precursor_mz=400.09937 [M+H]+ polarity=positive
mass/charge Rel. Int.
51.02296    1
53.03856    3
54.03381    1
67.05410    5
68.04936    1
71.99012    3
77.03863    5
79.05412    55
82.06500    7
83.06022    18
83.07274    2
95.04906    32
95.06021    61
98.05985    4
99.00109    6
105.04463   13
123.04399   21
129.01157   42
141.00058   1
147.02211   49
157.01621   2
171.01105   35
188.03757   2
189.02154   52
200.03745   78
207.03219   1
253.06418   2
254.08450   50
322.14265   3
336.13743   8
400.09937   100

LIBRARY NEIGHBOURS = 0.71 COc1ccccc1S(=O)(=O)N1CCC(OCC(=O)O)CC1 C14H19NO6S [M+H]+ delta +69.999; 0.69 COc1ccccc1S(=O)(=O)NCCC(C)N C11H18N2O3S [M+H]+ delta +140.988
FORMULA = C16H21N3O5S2
PRECURSOR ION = C16H22N3O5S2+
FRAGMENTS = 254.08450 C12H16NO3S+, 200.03745 C8H10NO3S+, 147.02211 C4H7N2O2S+, 129.01157 C4H5N2OS+, 79.05412 C6H7+
DIAGNOSTIC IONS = 77.03863 = phenyl
SMILES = COc1ccccc1S(=O)(=O)N1CCC(S(=O)(=O)c2nccn2C)CC1
INSTRUMENT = Orbitrap ID-X
COLLISION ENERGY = merged NCE 20/30/60
